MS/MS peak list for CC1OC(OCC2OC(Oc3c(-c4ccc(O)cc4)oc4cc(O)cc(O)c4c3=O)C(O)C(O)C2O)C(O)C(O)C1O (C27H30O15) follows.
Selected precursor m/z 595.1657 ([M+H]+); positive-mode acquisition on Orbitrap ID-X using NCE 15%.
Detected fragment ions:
up to 5%:
147.0649 / 85.0281
5 to 30%:
449.1074 / 129.0543
over 30%:
287.0549
